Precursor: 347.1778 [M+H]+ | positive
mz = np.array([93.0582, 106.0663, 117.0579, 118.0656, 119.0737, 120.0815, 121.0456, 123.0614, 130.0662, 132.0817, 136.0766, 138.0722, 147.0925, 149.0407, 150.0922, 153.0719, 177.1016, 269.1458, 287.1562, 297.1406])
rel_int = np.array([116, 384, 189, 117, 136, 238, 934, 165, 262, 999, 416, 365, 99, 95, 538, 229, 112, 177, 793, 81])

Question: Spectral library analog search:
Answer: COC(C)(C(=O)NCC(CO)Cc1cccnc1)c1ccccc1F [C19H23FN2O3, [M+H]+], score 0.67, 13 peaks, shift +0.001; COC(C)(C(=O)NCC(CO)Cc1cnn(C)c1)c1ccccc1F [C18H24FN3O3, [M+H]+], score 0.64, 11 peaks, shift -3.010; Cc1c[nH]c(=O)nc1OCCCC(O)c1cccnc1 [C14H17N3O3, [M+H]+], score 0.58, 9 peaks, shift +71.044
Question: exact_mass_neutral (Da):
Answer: 346.1693
Question: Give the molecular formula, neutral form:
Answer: C19H23FN2O3
Question: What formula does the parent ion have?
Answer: C19H24FN2O3+
Question: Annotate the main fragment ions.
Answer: 287.1562 C17H20FN2O+; 138.0722 C8H9FN+; 121.0456 C8H6F+
Question: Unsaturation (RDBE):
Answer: 9
Question: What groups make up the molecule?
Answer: amide, alcohol, methoxy, benzene ring, pyridine, aryl fluoride
Question: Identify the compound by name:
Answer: 2-(2-fluorophenyl)-N-{3-hydroxy-2-[(pyridin-4-yl)methyl]propyl}-2-methoxypropanamide
Question: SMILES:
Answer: COC(C)(C(=O)NCC(CO)Cc1ccncc1)c1ccccc1F
Question: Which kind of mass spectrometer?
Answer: Bruker timsTOF Pro 2
Question: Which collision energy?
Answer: 40 eV
